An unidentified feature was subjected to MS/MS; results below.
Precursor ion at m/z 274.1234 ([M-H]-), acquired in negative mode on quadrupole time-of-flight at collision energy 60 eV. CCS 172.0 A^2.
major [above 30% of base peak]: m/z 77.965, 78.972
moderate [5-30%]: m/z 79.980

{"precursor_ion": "C11H20N3O3S-", "formula": "C11H21N3O3S", "rdbe": "3", "smiles": "CC(C)(C(=O)N1CCN(S(N)(=O)=O)CC1)C1CC1", "name": "4-(2-cyclopropyl-2-methylpropanoyl)piperazine-1-sulfonamide"}
